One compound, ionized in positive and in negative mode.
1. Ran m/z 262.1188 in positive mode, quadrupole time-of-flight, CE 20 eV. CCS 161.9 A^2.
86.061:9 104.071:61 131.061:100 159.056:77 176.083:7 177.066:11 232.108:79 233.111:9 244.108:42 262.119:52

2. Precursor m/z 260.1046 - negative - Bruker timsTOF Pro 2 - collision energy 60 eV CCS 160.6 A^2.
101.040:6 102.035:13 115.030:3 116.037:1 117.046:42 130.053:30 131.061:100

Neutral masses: 261.1115 from 262.1188 as [M+H]+, 261.1119 from 260.1046 as [M-H]-.
FORMULA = C13H15N3O3
FRAGMENTS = from the [M-H]- precursor, 131.061 C8H7N2-; 130.053 C8H6N2-; 117.046 C7H5N2-; 115.030 C7H3N2-; 102.035 C7H4N-
SMILES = C1OCC(CNC(=O)Cc2n[nH]c3ccccc23)O1
